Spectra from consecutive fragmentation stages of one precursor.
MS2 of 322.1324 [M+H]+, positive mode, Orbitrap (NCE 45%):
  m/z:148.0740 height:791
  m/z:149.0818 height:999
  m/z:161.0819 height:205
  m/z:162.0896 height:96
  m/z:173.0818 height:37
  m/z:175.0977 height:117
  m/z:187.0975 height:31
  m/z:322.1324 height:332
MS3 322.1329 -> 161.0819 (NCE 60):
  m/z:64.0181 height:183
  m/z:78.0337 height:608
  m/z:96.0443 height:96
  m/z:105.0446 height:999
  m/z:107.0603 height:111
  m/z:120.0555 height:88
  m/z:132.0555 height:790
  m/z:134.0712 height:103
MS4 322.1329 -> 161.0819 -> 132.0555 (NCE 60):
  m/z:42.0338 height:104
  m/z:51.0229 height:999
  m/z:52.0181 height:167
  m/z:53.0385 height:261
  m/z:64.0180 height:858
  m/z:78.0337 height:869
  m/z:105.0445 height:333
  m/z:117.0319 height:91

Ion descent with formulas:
C14H20N5O2S+ -(C6H11NO2S)-> C8H9N4+ -(CH3N)-> C7H6N3+
1. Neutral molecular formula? C14H19N5O2S
2. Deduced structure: Cn1ccc2c(N3CCN(S(=O)(=O)C4CC4)CC3)ncnc21
3. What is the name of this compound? 1-(cyclopropanesulfonyl)-4-{7-methyl-7H-pyrrolo[2,3-d]pyrimidin-4-yl}piperazine
